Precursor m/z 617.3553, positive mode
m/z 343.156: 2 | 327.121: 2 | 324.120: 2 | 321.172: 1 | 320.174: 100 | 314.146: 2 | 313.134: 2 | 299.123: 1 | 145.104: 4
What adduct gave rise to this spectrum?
[2M+Na]+
State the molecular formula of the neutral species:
C18H23N3O
Formula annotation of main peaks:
320.174 C18H23N3NaO+
Instrument:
Bruker timsTOF Pro 2
Which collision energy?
60 eV
Collision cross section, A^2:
243.3
